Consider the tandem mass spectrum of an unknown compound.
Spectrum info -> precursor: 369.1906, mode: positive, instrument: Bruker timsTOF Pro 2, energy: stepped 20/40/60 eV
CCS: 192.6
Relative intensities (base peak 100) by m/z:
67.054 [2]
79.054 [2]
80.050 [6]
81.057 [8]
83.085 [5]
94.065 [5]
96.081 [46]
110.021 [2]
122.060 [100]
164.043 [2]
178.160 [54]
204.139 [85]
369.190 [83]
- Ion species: [M+H]+
- Which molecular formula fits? C18H23F3N4O
- Detected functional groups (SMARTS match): amide; pyrazole; trifluoromethyl
- Compound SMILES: Cc1cc(C(=O)Nc2cnn(CC(F)(F)F)c2)c(C)n1C1CCCCC1
